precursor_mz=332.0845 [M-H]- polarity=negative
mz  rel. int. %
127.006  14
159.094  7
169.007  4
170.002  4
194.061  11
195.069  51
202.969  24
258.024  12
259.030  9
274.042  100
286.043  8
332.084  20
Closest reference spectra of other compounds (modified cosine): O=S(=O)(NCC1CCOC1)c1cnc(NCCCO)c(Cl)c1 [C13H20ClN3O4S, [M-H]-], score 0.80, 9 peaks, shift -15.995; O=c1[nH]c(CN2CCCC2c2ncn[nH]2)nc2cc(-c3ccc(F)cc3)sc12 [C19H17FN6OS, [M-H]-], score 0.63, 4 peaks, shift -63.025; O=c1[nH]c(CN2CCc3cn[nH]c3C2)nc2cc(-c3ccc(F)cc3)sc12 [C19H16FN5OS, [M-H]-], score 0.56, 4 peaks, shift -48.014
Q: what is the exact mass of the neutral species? 333.0914
Formula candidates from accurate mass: C13H20ClN3O3S (+1.2 ppm), C9H21FN3O5PS (-1.7 ppm), C9H10F3N9O2 (+2.5 ppm), C9H16ClN9OS (+9.2 ppm); 74 CHNOPSFCl formulas within 10 ppm
Which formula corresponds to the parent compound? C13H20ClN3O3S
Canonical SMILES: O=S(=O)(NCCC1CC1)c1cnc(NCCCO)c(Cl)c1
Identify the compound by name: 5-chloro-N-(2-cyclopropylethyl)-6-[(3-hydroxypropyl)amino]pyridine-3-sulfonamide
MS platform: Bruker timsTOF Pro 2
CE: 40 eV
CCS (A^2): 183.1
